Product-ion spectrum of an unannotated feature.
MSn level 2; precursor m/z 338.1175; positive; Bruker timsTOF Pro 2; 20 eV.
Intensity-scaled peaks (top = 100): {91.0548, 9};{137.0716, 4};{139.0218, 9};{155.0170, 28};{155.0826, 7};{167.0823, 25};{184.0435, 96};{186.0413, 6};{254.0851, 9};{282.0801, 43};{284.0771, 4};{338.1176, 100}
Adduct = [M+H]+
Formula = C15H19N3O4S
Smiles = Cc1noc(C2OCCC2CNS(=O)(=O)c2ccccc2C)n1
